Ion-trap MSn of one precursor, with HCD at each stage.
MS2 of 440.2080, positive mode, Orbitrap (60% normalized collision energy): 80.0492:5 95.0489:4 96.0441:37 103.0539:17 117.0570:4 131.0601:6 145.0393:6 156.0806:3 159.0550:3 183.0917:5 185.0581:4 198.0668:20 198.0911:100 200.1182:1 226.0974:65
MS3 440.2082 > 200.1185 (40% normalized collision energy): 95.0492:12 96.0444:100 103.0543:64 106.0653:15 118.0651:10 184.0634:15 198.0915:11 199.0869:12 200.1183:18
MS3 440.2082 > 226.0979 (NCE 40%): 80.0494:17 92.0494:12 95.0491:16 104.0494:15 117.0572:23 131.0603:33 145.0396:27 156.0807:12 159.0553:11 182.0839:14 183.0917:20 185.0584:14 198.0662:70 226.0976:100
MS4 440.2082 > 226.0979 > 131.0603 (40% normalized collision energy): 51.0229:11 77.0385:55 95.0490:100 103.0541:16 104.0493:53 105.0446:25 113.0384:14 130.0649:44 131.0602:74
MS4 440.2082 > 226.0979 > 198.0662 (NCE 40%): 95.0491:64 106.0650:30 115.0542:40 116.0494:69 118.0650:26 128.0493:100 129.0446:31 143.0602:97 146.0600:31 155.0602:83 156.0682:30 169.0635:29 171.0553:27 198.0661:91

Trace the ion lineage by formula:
C26H26N5O2+ -(C14H12N2O2)-> C12H14N3+
C26H26N5O2+ -(C13H14N2O)-> C13H12N3O+ -(C5H5NO)-> C8H7N2+
C26H26N5O2+ -(C13H14N2O)-> C13H12N3O+ -(C2H4)-> C11H8N3O+
Precursor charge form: [M+H]+
MolecularFormula: C26H25N5O2
Which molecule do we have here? 3-(3-cyclopropyl-1-phenyl-1H-pyrazol-5-yl)-1-[2-(2-oxo-1,2-dihydropyridin-1-yl)-1-phenylethyl]urea
Tentative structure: O=C(Nc1cc(C2CC2)nn1-c1ccccc1)NC(Cn1ccccc1=O)c1ccccc1
